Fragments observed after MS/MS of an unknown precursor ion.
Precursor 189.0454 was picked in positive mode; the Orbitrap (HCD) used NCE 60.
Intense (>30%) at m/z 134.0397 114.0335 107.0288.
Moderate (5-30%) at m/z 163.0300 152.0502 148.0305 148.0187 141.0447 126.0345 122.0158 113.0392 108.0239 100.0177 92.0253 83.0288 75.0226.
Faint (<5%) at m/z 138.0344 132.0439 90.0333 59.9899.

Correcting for [M+H-H2O]+, the parent compound comes out at 189.0454 + 17.0033 = 206.0487 Da.
Candidate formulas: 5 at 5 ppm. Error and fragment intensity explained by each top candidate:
C10H7FN2O2 -2.3 ppm, 95%
C13H6N2O +3.3 ppm, 21%
C11H11O2P -4.7 ppm, 14%
No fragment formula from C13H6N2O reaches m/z 107.0288, yet C10H7FN2O2 explains it as C7H4F+.
Highest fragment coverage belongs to C10H7FN2O2, which deviates by -2.3 ppm and has RDBE 8.
Fragment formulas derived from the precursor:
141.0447 C9H5N2+, loss of CHFO
122.0158 C7H3FO+, loss of C3H3N2
113.0392 C6H6FO+, loss of C4N2
107.0288 C7H4F+, loss of C3H2N2O
92.0253 C6H4O+, loss of C4H2FN2
75.0226 C6H3+, loss of C4H3FN2O
Product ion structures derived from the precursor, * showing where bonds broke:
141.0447 *c1cccc(-n2cccn2)c1*
122.0158 *C(=O)c1c(*)cccc1F
Structure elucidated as O=C(O)c1c(F)cccc1-n1cccn1; its formula is C10H7FN2O2.
